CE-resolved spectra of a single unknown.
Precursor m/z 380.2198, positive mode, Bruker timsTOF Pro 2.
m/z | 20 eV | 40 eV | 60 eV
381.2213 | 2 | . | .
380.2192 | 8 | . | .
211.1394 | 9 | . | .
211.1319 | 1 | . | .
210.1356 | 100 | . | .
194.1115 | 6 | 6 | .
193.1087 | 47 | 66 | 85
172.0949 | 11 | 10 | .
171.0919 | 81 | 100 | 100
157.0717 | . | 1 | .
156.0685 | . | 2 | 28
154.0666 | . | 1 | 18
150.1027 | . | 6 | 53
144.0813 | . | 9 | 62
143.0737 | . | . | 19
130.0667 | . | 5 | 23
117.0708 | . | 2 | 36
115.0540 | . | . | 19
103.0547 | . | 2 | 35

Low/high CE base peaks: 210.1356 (C9H16N5O+) / 171.0919 (C11H11N2+).
What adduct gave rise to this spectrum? [M+H]+. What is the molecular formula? C20H25N7O. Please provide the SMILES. CC(NC(=O)N1CCC(c2nncn2C)CC1)c1ccc(-n2cccn2)cc1.
